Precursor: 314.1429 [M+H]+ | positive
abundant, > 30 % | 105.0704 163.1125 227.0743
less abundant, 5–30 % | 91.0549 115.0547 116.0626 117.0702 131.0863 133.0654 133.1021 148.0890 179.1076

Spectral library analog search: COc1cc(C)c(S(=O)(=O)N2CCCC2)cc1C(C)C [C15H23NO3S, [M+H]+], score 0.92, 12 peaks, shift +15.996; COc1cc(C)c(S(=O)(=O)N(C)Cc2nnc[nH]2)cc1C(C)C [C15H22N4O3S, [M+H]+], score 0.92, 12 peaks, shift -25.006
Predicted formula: C15H23NO4S
Major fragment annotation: 227.0743 C11H15O3S+, 163.1125 C11H15O+, 148.0890 C10H12O+, 133.1021 C10H13+, 131.0863 C10H11+, 117.0702 C9H9+, 105.0704 C8H9+, 91.0549 C7H7+
Which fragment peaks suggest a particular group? 91.0549 = benzyl/tropylium
Structural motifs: methoxy; sulfonamide; benzene ring; morpholine
In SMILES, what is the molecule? COc1cc(C)c(S(=O)(=O)N2CCOCC2)cc1C(C)C
Instrument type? Bruker timsTOF Pro 2
Collision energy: 20/40/60 eV combined
CCS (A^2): 171.5
